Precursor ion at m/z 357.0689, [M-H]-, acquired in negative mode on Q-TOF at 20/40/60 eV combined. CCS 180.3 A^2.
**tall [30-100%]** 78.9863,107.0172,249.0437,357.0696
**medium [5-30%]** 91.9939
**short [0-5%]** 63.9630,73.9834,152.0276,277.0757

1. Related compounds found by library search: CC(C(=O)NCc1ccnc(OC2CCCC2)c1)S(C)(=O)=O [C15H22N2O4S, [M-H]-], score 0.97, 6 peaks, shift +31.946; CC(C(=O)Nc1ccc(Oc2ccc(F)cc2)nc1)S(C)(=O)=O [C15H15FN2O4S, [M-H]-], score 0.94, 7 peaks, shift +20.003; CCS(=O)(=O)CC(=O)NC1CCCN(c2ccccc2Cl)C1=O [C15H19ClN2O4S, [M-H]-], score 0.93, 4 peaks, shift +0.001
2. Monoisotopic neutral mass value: 358.0754
3. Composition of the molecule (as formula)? C15H19ClN2O4S
4. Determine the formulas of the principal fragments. 249.0437 C12H10ClN2O2-, 107.0172 C3H7O2S-, 91.9939 C2H4O2S-, 78.9863 CH3O2S-, 63.9630 O2S-
5. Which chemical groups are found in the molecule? amide; lactam; sulfone; benzene ring; aryl chloride
6. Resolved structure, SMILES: CC(C(=O)NC1CCCN(c2ccccc2Cl)C1=O)S(C)(=O)=O
